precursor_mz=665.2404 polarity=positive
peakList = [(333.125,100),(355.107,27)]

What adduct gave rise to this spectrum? [2M+H]+
Anyone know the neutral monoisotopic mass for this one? 332.1172
Anyone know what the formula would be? C17H17FN2O4
MS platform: Bruker timsTOF Pro 2
Energy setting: 20 eV
Collision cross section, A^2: 237.8
